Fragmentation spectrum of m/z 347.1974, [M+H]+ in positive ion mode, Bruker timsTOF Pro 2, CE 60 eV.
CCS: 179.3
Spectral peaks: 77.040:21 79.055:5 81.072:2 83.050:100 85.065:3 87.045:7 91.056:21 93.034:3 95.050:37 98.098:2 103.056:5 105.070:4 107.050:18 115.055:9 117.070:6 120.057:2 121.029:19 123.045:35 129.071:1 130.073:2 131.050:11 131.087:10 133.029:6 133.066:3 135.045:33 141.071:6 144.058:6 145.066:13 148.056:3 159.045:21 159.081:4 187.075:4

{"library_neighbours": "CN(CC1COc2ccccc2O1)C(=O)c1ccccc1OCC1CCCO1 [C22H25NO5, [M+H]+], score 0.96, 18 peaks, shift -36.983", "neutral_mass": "346.1893", "formula": "C19H26N2O4", "fragments": "135.045 C8H7O2+, 123.045 C7H7O2+, 95.050 C6H7O+, 91.056 C7H7+, 83.050 C5H7O+", "diagnostic_ions": "77.040 = phenyl", "smiles": "NC(=O)C1(CNC(=O)c2ccccc2OCC2CCCO2)CCCC1"}
